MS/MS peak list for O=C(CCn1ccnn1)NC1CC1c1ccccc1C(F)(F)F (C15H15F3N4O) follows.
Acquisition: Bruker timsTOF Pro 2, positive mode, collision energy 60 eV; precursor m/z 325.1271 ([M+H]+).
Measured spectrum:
115.055,33
116.063,39
125.039,5
133.045,7
145.046,60
159.042,6 (C8H6F3+)
164.044,55
165.052,100
183.043,11 (C10H6F3+)
185.058,6 (C10H8F3+)
